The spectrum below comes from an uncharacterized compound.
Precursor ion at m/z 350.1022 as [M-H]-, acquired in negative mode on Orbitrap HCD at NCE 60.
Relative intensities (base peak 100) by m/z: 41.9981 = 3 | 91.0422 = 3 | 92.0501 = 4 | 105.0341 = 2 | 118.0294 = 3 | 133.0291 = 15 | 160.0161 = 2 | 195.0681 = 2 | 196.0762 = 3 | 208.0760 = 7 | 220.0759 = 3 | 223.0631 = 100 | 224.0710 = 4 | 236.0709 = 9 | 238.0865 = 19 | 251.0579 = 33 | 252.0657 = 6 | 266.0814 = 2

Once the [M-H]- adduct is accounted for, M = 350.1022 + 1.0073 = 351.1095 Da.
Mass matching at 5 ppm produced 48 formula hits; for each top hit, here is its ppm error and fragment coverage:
C14H18N5O4P -0.5 ppm, 100%
C13H14FN7O4 +1.0 ppm, 100%
C20H17NO5 -3.4 ppm, 100%
C18H16F3NO3 +3.6 ppm, 100%
Fragment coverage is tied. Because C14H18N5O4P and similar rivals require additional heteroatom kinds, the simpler C20H17NO5 is chosen (-3.4 ppm; RDBE 13).
Reading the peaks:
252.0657 C15H10NO3-, loss of C5H6O2
251.0579 C15H9NO3-, loss of C5H7O2
238.0865 C15H12NO2-, loss of C5H4O3
236.0709 C15H10NO2-, loss of C5H6O3
133.0291 C8H5O2-, loss of C12H11NO3
118.0294 C7H4NO-, loss of C13H12O4
92.0501 C6H6N-, loss of C14H10O5
Annotation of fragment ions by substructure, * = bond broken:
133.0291 *COc1ccc(*)cc1OC
92.0501 *Nc1ccccc1*
Formula C20H17NO5 - structure C#CCOc1ccc(C=CC(=O)Nc2ccccc2C(=O)O)cc1OC.
Record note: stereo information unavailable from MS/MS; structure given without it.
